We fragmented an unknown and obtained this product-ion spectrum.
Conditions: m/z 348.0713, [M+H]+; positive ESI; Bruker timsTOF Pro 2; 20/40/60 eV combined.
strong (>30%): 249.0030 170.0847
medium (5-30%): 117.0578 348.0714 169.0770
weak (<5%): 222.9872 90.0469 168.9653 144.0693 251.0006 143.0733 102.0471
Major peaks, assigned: 249.0030 C11H10BrN2+; 222.9872 C9H8BrN2+; 170.0847 C11H10N2+; 169.0770 C11H9N2+
Fragment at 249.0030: C11H10BrN2+
What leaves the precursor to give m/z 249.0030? C5H9NO
What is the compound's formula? C16H18BrN3O
Compound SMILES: C=CCCC(=O)NC(C)c1nc(-c2ccc(Br)cc2)c[nH]1
